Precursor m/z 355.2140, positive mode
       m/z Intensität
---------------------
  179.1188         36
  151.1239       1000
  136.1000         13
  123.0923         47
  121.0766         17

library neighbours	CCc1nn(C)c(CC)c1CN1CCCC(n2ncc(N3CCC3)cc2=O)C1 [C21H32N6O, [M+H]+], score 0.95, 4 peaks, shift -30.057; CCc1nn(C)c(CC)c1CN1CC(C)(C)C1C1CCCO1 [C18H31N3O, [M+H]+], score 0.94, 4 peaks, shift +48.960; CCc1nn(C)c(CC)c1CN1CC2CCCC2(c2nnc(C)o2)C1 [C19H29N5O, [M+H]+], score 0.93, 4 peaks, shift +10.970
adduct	[M+H]+
formula	C20H26N4O2
smiles	CCc1nn(C)c(CC)c1CC(=O)N1CC(C)C(=O)Nc2ccccc21
instrument	Bruker timsTOF Pro 2
collision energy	40 eV
ccs	187.8
